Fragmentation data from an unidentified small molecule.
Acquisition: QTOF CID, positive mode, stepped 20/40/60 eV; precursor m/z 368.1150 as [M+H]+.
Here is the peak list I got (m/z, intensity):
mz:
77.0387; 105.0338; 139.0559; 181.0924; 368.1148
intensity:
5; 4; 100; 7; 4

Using [M+H]+, the arithmetic 368.1150 - 1.0073 gives 367.1077 Da for M.
Filtering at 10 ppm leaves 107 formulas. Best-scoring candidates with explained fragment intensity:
C18H22FNO2S2 +0.3 ppm, 100%
C16H16F3N5S -0.3 ppm, 100%
C14H19F2NO8 -0.4 ppm, 100%
C13H14F5N5O2 +2.6 ppm, 100%
C18H22FNO2S2 and C16H16F3N5S explain the fragments about equally well. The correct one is C18H22FNO2S2 (+0.3 ppm, RDBE 8).
Consistent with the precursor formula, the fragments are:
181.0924 C10H15NS+, loss of C8H8FO2S
139.0559 C8H8FO+, loss of C10H15NOS2
105.0338 C7H5O+, loss of C11H18FNOS2
77.0387 C6H5+, loss of C12H18FNO2S2; phenyl
Observed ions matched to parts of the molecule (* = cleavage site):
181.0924 *Cc1csc(C2CCCCC2)n1
139.0559 *Cc1ccc(OC)c(F)c1
105.0338 *c1ccc(OC)c(*)c1
Match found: C18H22FNO2S2 / COc1ccc(CS(=O)Cc2csc(C3CCCCC3)n2)cc1F
